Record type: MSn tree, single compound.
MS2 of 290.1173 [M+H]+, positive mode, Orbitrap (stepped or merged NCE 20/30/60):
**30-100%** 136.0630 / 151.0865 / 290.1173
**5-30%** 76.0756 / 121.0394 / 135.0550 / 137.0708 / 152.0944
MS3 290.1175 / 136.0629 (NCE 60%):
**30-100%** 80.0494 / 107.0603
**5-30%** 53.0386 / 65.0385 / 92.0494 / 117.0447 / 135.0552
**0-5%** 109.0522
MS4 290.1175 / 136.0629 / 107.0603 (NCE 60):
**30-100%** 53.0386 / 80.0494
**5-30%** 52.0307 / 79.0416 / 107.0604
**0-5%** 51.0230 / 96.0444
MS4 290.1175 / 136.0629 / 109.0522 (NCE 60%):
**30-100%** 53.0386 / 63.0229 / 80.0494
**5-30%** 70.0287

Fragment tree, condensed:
C11H20N3O4S+, minus C4H12NO3S gives C7H8N2O+, minus CHO gives C6H7N2+
C11H20N3O4S+, minus C4H12NO3S gives C7H8N2O+, minus CHN gives C6H7NO+
{"formula": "C11H19N3O4S", "smiles": "CCNS(=O)(=O)c1cc(OC)ncc1NCCOC"}
